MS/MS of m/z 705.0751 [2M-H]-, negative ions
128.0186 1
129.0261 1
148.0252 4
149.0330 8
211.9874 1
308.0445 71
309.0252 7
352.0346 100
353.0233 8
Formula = C10H10F3N5O4S
Rdbe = 7
Smiles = FC(F)(F)Cn1cc(S(=O)(=O)Nc2cnn(C)c2C(=O)O)cn1
Instrument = Bruker timsTOF Pro 2
Collision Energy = stepped 20/40/60 eV
Ccs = 225.7
